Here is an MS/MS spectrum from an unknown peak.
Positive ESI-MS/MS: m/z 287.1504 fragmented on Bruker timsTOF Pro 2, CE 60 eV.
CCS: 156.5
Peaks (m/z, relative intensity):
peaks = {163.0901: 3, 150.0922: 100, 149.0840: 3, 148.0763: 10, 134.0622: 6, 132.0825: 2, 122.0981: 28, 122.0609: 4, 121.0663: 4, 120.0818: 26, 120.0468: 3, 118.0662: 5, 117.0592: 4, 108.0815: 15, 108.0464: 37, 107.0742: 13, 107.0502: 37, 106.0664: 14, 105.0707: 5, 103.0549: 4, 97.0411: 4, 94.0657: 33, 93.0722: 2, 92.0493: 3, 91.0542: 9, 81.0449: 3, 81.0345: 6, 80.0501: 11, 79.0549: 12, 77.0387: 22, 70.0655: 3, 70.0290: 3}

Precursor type [M+H-CH3OH]+; M(neutral) = 287.1504 + 31.0189 = 318.1693 Da.
Only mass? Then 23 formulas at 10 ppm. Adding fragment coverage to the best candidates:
C16H22N4O3 +0.5 ppm, 100%
C13H23FN4O4 -3.1 ppm, 100%
C10H23N8O2P +3.7 ppm, 100%
C14H27N2O4P -4.7 ppm, 100%
C9H19FN10O2 +5.3 ppm, 100%
Candidate C16H22N4O3 preferred (+0.5 ppm, RDBE 8); candidates such as C13H23FN4O4 achieve the same coverage only with more heteroatom kinds.
MS2 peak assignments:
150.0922 C9H12NO+, loss of C6H7N3O
122.0981 C8H12N+, loss of C7H7N3O2
108.0464 C6H6NO+, loss of C9H13N3O
107.0502 C7H7O+, loss of C8H12N4O
94.0657 C6H8N+, loss of C9H11N3O2
These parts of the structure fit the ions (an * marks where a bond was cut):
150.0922 *Cc1ccc(C2CCCN2*)o1
Structure: COCc1ccc(C2CCCN2C(=O)NCCn2ccnc2)o1 (C16H22N4O3).
